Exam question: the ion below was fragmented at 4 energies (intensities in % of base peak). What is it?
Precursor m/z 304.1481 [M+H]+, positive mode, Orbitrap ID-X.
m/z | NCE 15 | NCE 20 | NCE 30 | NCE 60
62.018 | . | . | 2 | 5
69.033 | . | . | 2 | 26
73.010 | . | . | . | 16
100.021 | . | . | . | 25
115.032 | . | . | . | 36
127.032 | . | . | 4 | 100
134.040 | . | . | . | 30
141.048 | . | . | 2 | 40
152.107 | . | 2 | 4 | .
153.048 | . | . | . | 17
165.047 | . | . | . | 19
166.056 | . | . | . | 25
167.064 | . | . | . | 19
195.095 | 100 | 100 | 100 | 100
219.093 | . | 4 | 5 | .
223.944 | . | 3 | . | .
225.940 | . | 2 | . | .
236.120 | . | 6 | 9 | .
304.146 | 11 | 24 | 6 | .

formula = C16H21N3OS
smiles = Cc1cnc(N2CCC(COc3ncccc3C)CC2)s1
